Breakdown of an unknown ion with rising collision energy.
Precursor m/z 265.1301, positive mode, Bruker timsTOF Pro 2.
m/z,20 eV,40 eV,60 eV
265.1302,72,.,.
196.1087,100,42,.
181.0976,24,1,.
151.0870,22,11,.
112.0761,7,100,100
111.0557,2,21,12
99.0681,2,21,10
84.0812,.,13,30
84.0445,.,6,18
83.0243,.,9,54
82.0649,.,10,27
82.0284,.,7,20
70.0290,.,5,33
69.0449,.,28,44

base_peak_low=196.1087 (C9H14N3O2+); base_peak_high=112.0761 (C6H10NO+)
ADDUCT	[M+H]+
FRAGMENTS	196.1087 C9H14N3O2+, 181.0976 C9H13N2O2+, 151.0870 C8H11N2O+, 112.0761 C6H10NO+, 111.0557 C5H7N2O+, 84.0812 C5H10N+, 84.0445 C4H6NO+, 83.0243 C3H3N2O+
FORMULA	C12H16N4O3
SMILES	o1ccc(CN2CC(C)OC(c3nc(C)no3)C2)n1
